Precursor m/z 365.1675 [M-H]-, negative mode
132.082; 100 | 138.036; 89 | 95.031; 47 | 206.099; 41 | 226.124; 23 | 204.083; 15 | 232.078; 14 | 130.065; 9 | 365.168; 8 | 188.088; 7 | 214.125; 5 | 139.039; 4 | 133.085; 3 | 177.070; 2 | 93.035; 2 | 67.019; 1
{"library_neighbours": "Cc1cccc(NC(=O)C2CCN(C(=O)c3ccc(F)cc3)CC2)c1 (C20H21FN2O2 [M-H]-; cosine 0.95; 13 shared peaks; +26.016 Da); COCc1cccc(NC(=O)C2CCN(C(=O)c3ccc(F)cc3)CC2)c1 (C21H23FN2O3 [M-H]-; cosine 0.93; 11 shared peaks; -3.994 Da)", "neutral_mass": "366.1744", "candidate_formulas": "C23H27O2P (-0.2 ppm), C22H23FN2O2 (+1.1 ppm), C25H22N2O (+4.3 ppm), C12H26F4N4O2S (+9.6 ppm); 64 CHNOPSFCl formulas within 10 ppm", "formula": "C22H23FN2O2", "fragments": "138.036 C7H5FNO-; 132.082 C9H10N-; 95.031 C6H4F-", "smiles": "C(=O)(c1ccc(F)cc1)N1CCC(C(=O)Nc2ccc3c(c2)CCC3)CC1", "instrument": "Bruker timsTOF Pro 2", "collision_energy": "40 eV", "ccs": "200.7"}
